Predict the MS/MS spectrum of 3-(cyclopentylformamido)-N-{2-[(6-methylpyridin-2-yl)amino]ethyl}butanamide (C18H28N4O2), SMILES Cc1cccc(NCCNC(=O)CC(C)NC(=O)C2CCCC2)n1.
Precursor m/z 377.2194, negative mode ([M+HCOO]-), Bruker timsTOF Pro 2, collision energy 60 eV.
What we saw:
      m/z        RA
===================
  107.061      1.00
  112.077      0.28
  150.102      0.70
CCS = 192.3
